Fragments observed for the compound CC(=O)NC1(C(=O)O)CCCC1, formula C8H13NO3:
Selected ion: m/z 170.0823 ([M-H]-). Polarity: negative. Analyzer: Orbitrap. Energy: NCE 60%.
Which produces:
41.003	24	C2HO-
41.998	21	CNO-
58.029	25	C2H4NO-
128.071	100	C6H10NO2-
